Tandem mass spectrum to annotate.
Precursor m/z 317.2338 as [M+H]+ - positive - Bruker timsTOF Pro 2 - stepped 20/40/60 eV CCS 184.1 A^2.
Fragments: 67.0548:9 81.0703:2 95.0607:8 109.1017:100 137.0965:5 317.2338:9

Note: [M+H]+ assumed; M = 317.2338 - 1.0073 = 316.2265 Da.
Accurate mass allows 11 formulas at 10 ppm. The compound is C18H28N4O (+0.7 ppm, 7 rings plus double bonds).
My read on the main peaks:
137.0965 C9H13O+, loss of C9H16N4
109.1017 C8H13+, loss of C10H16N4O
95.0607 C5H7N2+, loss of C13H22N2O
67.0548 C5H7+, loss of C13H22N4O
What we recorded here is 1-[(1-methyl-1H-pyrazol-5-yl)methyl]-4-{2-methylbicyclo[2.2.1]heptane-2-carbonyl}piperazine, with formula C18H28N4O and SMILES CC1(C(=O)N2CCN(Cc3ccnn3C)CC2)CC2CCC1C2.
